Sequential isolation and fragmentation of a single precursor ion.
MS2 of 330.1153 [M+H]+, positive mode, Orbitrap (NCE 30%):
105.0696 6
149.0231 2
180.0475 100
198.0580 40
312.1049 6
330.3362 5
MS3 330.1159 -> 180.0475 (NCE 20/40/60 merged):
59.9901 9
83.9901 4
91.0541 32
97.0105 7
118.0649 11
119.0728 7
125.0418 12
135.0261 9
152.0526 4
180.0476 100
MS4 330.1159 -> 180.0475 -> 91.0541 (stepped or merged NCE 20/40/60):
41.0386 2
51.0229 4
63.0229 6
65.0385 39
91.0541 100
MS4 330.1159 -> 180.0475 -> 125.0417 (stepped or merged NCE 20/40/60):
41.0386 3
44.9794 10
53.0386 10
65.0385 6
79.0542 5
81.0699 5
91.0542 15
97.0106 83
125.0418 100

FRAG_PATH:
C18H20NO3S+ -(C9H10O2)-> C9H10NOS+ -(C2H3NOS)-> C7H7+
C18H20NO3S+ -(C9H10O2)-> C9H10NOS+ -(C2HNO)-> C7H9S+
Suggest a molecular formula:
C18H19NO3S
Predicted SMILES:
O=C(CCc1ccccc1)Nc1sc2c(c1C(=O)O)CCCC2
